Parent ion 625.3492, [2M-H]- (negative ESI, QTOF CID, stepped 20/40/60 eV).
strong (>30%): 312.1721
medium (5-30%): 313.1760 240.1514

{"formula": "C18H23N3O2", "smiles": "CCn1cc(C2CCN(Cc3ccccc3C(=O)O)CC2)cn1", "name": "2-{[4-(1-ethyl-1H-pyrazol-4-yl)piperidin-1-yl]methyl}benzoic acid"}
